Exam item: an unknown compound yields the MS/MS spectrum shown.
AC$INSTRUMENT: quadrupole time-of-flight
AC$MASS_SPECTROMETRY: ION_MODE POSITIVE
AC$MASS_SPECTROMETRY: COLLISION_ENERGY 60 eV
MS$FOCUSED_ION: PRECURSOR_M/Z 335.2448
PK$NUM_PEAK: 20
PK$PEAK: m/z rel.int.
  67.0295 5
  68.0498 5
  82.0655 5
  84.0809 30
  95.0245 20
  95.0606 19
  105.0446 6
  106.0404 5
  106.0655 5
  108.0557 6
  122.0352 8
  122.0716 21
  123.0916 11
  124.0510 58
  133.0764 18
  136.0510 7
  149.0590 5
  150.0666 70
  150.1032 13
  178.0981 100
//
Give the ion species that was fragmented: [M+H]+
Loss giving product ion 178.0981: C9H19NO
Characteristic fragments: 84.0809 = tetrahydropyridinium (piperidine type)
Which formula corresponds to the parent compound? C18H30N4O2
How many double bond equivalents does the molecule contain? 6
Can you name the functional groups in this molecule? alcohol, tertiary amine, aniline nitrogen, piperidine
Q: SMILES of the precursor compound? OCCCOc1cncc(N2CCCC(N3CCCCCC3)C2)n1
